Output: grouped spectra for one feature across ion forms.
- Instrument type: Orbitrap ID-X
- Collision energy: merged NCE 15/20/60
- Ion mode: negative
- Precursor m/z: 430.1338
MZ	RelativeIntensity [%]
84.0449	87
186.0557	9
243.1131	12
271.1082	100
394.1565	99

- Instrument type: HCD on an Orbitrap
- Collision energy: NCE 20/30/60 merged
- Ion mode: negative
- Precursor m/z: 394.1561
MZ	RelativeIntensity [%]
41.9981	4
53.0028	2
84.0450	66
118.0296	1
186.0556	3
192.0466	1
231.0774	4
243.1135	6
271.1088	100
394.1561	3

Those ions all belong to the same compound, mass 395.1644 from 430.1338 as [M+Cl]-; 395.1634 from 394.1561 as [M-H]-.
{"formula": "C22H22FN3O3", "fragments": "from the [M+Cl]- precursor, 394.1565 C22H21FN3O3-; 271.1082 C15H15N2O3-; 243.1131 C14H15N2O2-; 186.0557 C11H8NO2-; 84.0449 C4H6NO-", "smiles": "O=C(Nc1ccc(CN2CCCC2=O)cc1)C1CC(=O)N(c2ccccc2F)C1"}
